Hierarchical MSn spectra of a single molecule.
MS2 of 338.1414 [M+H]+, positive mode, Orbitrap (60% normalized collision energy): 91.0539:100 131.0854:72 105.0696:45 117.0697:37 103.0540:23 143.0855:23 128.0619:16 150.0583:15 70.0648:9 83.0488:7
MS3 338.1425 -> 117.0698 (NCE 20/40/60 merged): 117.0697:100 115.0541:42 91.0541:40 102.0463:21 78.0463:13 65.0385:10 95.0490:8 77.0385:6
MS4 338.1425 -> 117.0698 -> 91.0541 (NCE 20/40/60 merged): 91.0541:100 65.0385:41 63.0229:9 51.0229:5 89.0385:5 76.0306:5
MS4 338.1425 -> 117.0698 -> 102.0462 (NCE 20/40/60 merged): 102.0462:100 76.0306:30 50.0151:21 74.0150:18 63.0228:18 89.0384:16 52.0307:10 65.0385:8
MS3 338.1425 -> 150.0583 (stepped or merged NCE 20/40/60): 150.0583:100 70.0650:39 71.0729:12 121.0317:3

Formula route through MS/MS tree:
C17H24NO4S+ -(C8H15NO4S)-> C9H9+ -(C2H2)-> C7H7+
C17H24NO4S+ -(C8H15NO4S)-> C9H9+ -(CH3)-> C8H6+
C17H24NO4S+ -(C12H12O2)-> C5H12NO2S+
formula: C17H23NO4S
smiles: CS(=O)(=O)C1CCN(C(=O)C2(c3ccccc3)CCOCC2)C1
